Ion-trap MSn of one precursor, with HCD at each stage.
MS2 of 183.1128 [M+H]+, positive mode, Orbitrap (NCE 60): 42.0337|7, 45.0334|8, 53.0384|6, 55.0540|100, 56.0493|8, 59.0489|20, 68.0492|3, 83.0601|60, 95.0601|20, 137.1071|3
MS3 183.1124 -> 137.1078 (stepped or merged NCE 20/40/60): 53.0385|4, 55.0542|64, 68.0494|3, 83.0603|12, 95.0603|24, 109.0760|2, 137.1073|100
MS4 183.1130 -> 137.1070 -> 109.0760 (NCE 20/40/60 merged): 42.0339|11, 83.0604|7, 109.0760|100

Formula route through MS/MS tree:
C9H15N2O2+ -(CH2O2)-> C8H13N2+ -(C2H4)-> C6H9N2+
Formula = C9H14N2O2
Smiles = Cc1cnn(C(C(=O)O)C(C)C)c1
